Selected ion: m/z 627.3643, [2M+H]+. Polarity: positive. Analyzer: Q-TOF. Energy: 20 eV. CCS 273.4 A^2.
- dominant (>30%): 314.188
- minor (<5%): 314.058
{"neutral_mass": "313.1790", "formula": "C18H23N3O2", "fragments": "314.188 C18H24N3O2+"}
